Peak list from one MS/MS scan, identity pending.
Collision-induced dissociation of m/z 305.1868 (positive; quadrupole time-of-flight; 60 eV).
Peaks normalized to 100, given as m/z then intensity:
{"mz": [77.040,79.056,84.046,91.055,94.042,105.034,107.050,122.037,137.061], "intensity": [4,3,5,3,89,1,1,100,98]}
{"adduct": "[M+H]+", "formula": "C17H24N2O3", "smiles": "COc1ccc(CNC(=O)N2CCC2)cc1OC1CCCC1", "name": "N-{[3-(cyclopentyloxy)-4-methoxyphenyl]methyl}azetidine-1-carboxamide"}
